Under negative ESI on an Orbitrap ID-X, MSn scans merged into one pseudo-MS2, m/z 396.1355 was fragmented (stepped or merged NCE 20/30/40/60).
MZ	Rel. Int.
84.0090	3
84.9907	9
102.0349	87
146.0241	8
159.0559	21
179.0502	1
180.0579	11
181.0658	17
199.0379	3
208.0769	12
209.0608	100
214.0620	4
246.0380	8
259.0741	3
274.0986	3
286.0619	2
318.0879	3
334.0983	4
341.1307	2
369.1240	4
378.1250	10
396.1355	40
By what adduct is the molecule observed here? [M-H]-
Which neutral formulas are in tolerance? C15H21FN7O3P (+0.1 ppm), C24H19N3O3 (+0.3 ppm), C14H17F2N9O3 (+1.3 ppm), C10H22F3N5O8 (+1.8 ppm), C14H28N3O6PS (-2.2 ppm); 65 CHNOPSFCl formulas within 5 ppm
Proposed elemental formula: C24H19N3O3
Give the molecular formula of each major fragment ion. 378.1250 C24H16N3O2-; 214.0620 C11H8N3O2-; 209.0608 C14H9O2-; 208.0769 C14H10NO-; 181.0658 C13H9O-; 159.0559 C9H7N2O-; 146.0241 C8H4NO2-; 102.0349 C7H4N-
What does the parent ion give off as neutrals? H2O (water) to 378.1250
Annotated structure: Cn1nc(CNC(=O)c2ccccc2C(=O)c2ccccc2)c2ccccc2c1=O
